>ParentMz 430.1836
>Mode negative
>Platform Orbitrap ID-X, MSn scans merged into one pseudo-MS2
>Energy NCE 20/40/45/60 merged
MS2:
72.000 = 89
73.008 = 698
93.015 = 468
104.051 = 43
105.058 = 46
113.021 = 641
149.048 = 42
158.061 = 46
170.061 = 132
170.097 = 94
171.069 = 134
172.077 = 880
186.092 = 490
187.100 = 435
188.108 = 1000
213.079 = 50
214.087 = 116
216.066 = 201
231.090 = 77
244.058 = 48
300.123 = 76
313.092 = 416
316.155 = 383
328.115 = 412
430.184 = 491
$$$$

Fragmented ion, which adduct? [M-H]-
State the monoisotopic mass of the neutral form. 431.1908
Formulas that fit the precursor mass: C24H27F2NO4 (+0.1 ppm), C19H33N3O4S2 (-0.9 ppm), C14H34ClN7O2S2 (+1.1 ppm), C19H28ClF2N5O2 (+2.1 ppm), C23H25N7S (+3.9 ppm); 62 CHNOPSFCl formulas within 5 ppm
Chemical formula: C24H27F2NO4
Parent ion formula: C24H26F2NO4-
Unsaturation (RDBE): 11
Proposed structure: CC1=C(C(=O)OCC2CCCO2)C(c2ccc(F)c(F)c2)C2=C(CC(C)(C)CC2=O)N1
